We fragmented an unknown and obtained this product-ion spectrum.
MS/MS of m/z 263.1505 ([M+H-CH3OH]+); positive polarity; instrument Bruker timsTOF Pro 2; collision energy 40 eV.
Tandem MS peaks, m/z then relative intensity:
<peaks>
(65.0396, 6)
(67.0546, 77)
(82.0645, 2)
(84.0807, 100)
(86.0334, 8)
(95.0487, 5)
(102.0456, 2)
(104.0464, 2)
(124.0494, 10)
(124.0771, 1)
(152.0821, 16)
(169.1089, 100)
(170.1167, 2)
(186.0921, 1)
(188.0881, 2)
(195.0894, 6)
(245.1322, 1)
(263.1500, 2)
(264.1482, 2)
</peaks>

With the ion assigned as [M+H-CH3OH]+, the free molecule has mass 263.1505 + 31.0189 = 294.1694.
Q: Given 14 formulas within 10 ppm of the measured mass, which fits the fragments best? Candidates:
C14H22N4O3 +0.8 ppm, 99%
C8H23N8O2P +4.4 ppm, 96%
C10H18N10O +10.0 ppm, 95%
Tie-break: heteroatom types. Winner C14H22N4O3 (+0.8 ppm, RDBE 6); runner-up C8H23N8O2P needs more element kinds.
Sub-formulas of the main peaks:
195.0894 C8H11N4O2+, loss of C5H8
169.1089 C7H13N4O+, loss of C6H6O
152.0821 C7H10N3O+, loss of C6H9NO
124.0494 C5H6N3O+, loss of C8H13NO
95.0487 C6H7O+, loss of C7H12N4O
86.0334 C2H4N3O+, loss of C11H15NO
84.0807 C5H10N+, loss of C8H9N3O2; tetrahydropyridinium (piperidine type)
67.0546 C5H7+, loss of C8H12N4O2
65.0396 C5H5+, loss of C8H14N4O2
Substructure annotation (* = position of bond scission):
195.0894 *C(=O)N1CCC(n2cn[nH]c2=O)CC1
169.1089 *N1CCC(n2cn[nH]c2=O)CC1
152.0821 *CCC(CC*)n1cn[nH]c1=O
95.0487 *C(=O)C1CCC(*)C1
Compound: c1n[nH]c(=O)n1C1CCN(C(=O)C2CCC(OC)C2)CC1; Formula: C14H22N4O3
